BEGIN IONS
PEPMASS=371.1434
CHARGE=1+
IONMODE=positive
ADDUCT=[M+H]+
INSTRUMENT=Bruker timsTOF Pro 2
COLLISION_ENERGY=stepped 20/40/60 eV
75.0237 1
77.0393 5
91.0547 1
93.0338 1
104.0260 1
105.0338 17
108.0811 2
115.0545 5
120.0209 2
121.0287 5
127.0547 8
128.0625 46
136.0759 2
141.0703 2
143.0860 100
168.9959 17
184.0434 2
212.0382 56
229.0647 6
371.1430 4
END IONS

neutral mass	370.1351
formula	C20H22N2O3S
diagnostic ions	105.0338 = benzoyl, 77.0393 = phenyl
smiles	CN(C)S(=O)(=O)c1cccc(C(=O)NC2C3CCc4ccccc4C32)c1
